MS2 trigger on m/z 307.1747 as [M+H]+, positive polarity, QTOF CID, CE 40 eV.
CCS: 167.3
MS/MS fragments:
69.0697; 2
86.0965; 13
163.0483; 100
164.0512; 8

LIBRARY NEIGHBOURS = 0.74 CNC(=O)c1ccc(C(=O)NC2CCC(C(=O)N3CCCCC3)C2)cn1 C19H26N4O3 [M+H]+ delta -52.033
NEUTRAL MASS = 306.1667
FORMULA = C13H21F3N4O
SMILES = CCC(C)C(N)C(=O)N(C)Cc1cn(C)nc1C(F)(F)F
